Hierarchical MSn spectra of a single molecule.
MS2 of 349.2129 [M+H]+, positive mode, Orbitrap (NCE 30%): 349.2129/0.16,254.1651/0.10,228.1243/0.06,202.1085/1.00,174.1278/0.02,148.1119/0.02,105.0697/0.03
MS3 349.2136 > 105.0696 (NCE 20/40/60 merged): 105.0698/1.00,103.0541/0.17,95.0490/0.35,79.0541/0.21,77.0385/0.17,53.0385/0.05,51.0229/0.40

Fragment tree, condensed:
C20H25N6+ -(C12H16N6)-> C8H9+
Elemental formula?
C20H24N6
SMILES:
Cc1nc(N2CCN(CCc3ccccc3)CC2)cc(-n2cccn2)n1
